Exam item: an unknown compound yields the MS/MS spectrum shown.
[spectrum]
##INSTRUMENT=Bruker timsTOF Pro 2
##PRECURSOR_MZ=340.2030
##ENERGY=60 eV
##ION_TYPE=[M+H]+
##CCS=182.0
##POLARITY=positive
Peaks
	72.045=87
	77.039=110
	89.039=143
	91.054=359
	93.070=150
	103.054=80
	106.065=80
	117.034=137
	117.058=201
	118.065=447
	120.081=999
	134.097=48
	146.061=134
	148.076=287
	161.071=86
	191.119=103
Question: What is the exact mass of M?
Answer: 339.1947
Question: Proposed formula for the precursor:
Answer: C20H26N3O2+
Question: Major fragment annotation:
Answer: 120.081 C8H10N+, 118.065 C8H8N+, 91.054 C7H7+
Question: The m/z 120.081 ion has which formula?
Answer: C8H10N+
Question: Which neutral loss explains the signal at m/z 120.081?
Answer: C12H16N2O2
Question: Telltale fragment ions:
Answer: 91.054 = benzyl/tropylium, 77.039 = phenyl
Question: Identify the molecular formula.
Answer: C20H25N3O2
Question: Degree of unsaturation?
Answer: 10
Question: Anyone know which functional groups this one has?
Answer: amide; aniline nitrogen; benzene ring
Question: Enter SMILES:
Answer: CCc1ccccc1NC(=O)CNc1cc(C(=O)N(C)C)ccc1C
